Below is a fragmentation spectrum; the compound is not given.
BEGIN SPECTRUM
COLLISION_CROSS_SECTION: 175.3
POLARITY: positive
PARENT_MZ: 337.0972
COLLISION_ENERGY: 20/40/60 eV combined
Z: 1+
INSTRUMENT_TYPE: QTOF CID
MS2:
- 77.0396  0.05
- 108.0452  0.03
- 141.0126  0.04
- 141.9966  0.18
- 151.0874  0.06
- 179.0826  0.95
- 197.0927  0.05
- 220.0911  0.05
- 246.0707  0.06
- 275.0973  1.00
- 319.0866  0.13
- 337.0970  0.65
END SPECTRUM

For [M+H]+ the neutral molecule weighs 337.0972 - 1.0073 = 336.0899.
Within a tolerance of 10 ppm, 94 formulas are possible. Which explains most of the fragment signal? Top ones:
C13H14FN6O2P -0.2 ppm, 100%
C14H14ClFN6O -0.7 ppm, 100%
C12H10F2N8O2 +1.3 ppm, 100%
C9H11F3N8O3 -2.1 ppm, 100%
C14H16N4O4S +2.1 ppm, 100%
Both C14H16N4O4S and C12H10F2N8O2 account for the product ions equally. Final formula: C14H16N4O4S (+2.1 ppm, RDBE 9).
Main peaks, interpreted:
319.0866 C14H15N4O3S+, loss of water (H2O)
275.0973 C13H15N4OS+, loss of CH2O3
179.0826 C9H11N2O2+, loss of C5H6N2O2S
151.0874 C8H11N2O+, loss of C6H6N2O3S
141.9966 C5H4NO2S+, loss of C9H13N3O2
141.0126 C5H5N2OS+, loss of C9H12N2O3
108.0452 C6H6NO+, loss of C8H11N3O3S
Compound: CCc1n[nH]c(=O)c(C(=O)NCc2nc(C(=O)O)cs2)c1CC; Formula: C14H16N4O4S
